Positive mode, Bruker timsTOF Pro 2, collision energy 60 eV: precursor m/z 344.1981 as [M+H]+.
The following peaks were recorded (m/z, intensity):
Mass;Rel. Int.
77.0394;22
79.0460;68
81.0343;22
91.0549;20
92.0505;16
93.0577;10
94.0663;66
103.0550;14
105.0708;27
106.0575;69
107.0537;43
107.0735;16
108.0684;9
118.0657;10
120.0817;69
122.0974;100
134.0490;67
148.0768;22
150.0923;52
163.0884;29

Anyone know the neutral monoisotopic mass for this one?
343.1896
What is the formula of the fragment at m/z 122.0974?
C8H12N+
Single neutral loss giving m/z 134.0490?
C12H20NO2
Top-ranked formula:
C19H25N3O3
Structure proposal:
C1CC(c2ccc(COC)o2)N(C(=O)NC(CC)c2ccncc2)C1
